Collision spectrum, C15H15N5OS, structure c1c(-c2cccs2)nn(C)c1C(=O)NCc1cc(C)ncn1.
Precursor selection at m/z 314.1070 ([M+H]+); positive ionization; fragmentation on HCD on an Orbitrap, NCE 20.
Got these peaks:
123.0789 4
150.0660 6
165.0479 5
191.0271 72
296.0963 30
314.1068 100
